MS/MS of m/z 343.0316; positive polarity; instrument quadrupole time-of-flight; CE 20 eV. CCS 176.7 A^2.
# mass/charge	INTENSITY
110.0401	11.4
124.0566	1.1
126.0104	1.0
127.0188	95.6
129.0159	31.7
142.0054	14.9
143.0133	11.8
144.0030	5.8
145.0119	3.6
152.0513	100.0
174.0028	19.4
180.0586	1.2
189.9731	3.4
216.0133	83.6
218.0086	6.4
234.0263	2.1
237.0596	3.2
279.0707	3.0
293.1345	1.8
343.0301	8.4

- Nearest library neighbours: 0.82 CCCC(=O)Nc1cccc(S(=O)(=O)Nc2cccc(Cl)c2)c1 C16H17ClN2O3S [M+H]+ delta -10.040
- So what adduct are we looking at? [M+H]+
- Molecular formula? C14H12ClFN2O3S
- Give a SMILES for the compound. c1ccc(NS(=O)(=O)c2ccc(F)c(NC(C)=O)c2)cc1Cl
